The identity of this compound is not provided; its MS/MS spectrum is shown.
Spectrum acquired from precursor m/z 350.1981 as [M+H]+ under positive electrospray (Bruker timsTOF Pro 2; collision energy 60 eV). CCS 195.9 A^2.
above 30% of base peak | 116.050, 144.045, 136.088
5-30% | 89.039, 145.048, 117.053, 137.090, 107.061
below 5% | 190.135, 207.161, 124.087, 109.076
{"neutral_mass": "349.1903", "precursor_ion": "C20H24N5O+", "fragments": "190.135 C11H16N3+; 144.045 C9H6NO+; 136.088 C7H10N3+; 116.050 C8H6N+; 107.061 C6H7N2+", "formula": "C20H23N5O", "smiles": "Cc1cc(N2CCC(NC(=O)c3ccc4cc[nH]c4c3)CC2)nc(C)n1"}
